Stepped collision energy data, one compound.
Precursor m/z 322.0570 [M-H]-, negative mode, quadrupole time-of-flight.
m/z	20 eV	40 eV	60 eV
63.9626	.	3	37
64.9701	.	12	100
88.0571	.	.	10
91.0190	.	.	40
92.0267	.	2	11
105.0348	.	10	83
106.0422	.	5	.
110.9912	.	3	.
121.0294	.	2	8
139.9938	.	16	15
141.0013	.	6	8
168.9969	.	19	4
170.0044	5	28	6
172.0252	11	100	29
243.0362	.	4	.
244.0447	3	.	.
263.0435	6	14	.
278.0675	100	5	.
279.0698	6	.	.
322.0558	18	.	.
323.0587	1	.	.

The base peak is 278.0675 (C11H14F2NO3S-) when the collision energy is low and 64.9701 (HO2S-) when it is high.
FORMULA: C12H15F2NO5S
SMILES: CCN(CC(F)F)S(=O)(=O)c1ccc(C(=O)O)cc1OC
NAME: 4-[(2,2-difluoroethyl)(ethyl)sulfamoyl]-3-methoxybenzoic acid
